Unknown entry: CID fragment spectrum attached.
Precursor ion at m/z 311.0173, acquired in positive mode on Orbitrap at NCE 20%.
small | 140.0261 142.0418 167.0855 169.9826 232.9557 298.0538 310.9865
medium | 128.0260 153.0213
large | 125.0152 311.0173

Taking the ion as [M+H]+, the neutral mass is 311.0173 - 1.0073 = 310.0100 Da.
46 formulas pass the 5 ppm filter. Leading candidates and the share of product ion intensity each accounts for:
C8H9F2N4O3PS -0.3 ppm, 98%
C14H12Cl2N2S +0.6 ppm, 98%
C9H9ClF2N4O2S -0.8 ppm, 98%
C10H13ClFN2O2PS -2.5 ppm, 98%
C12H8ClFN4OS +2.9 ppm, 96%
Fragment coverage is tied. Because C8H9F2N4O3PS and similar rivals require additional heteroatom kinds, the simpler C14H12Cl2N2S is chosen (+0.6 ppm; RDBE 9).
Here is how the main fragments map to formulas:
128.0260 C6H7ClN+, loss of C8H6ClNS
125.0152 C7H6Cl+, loss of C7H7ClN2S; chlorobenzyl
Interpreted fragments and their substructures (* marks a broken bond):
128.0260 *Nc1ccc(Cl)cc1
125.0152 *Cc1cccc(Cl)c1
Answer: C14H12Cl2N2S, S=C(NCc1cccc(Cl)c1)Nc1ccc(Cl)cc1
